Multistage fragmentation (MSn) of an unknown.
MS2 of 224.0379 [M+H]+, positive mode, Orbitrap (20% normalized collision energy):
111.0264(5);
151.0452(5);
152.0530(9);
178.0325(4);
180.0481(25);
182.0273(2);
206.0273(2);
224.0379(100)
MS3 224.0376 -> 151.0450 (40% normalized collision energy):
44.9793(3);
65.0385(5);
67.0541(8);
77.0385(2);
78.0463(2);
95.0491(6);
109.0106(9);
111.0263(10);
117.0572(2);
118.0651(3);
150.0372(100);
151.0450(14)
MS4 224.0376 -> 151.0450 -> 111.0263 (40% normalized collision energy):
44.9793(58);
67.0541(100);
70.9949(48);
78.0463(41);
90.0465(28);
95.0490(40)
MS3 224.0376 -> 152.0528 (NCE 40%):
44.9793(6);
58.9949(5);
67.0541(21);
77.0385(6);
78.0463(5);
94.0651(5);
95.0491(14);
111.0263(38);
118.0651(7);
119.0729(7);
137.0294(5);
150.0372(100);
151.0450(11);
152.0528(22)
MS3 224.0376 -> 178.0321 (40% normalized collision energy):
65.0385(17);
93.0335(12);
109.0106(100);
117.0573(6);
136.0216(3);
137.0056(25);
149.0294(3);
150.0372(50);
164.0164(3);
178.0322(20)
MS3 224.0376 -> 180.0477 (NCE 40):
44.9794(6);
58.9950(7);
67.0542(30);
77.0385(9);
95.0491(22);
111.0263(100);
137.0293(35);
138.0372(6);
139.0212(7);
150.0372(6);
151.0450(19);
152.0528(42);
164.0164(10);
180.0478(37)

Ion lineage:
C10H10NO3S+ -(C2HO3)-> C8H9NS+ -(C2H2N)-> C6H7S+
C10H10NO3S+ -(C2O3)-> C8H10NS+
C10H10NO3S+ -(CH2O2)-> C9H8NOS+
C10H10NO3S+ -(CO2)-> C9H10NOS+
Which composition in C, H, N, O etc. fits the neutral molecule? C10H9NO3S
Molecular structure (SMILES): Cc1nc(-c2cc(C(=O)O)oc2C)cs1
